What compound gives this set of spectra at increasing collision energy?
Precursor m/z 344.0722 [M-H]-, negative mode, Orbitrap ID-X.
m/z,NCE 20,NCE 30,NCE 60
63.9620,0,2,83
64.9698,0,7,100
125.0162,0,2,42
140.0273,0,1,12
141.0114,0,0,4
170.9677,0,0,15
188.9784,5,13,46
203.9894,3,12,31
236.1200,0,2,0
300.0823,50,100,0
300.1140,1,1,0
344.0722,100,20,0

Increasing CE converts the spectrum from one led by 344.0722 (C15H19ClNO4S-) to one led by 64.9698 (HO2S-).
{"formula": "C15H20ClNO4S", "name": "3-[1-(5-chloro-2-methylbenzenesulfonyl)piperidin-3-yl]propanoic acid", "smiles": "Cc1ccc(Cl)cc1S(=O)(=O)N1CCCC(CCC(=O)O)C1"}
